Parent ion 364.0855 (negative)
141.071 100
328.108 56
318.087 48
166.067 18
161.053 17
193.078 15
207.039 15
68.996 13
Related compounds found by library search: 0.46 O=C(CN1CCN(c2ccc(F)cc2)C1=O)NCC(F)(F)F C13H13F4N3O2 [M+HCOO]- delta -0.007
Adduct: [M+Cl]-
Which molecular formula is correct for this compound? C20H15N3O2
Identify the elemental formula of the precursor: C20H15ClN3O2-
Peak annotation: 328.108 C20H14N3O2-, 166.067 C12H8N-, 141.071 C11H9-
Determine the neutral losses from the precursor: ClH (hydrogen chloride) to 328.108
Which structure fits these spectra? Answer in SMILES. O=C(Cc1cccc2ccccc12)Nc1cc(-c2ccccn2)no1
Best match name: 2-(NAPHTHALEN-1-YL)-N-[3-(PYRIDIN-2-YL)-1,2-OXAZOL-5-YL]ACETAMIDE
MS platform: Orbitrap ID-X, MSn scans merged into one pseudo-MS2
Which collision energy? merged NCE 15/20/40/60
